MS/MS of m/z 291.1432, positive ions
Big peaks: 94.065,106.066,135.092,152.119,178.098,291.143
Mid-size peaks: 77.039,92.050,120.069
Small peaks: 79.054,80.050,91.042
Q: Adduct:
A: [M+H]+
Q: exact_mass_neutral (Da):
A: 290.1354
Q: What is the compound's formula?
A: C12H17F3N4O
Q: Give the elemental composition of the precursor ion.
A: C12H18F3N4O+
Q: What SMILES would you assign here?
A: CN(C)c1cccc(CNC(=O)NCCC(F)(F)F)n1
Q: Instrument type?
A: Bruker timsTOF Pro 2
Q: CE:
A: 20/40/60 eV combined
Q: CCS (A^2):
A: 159.4
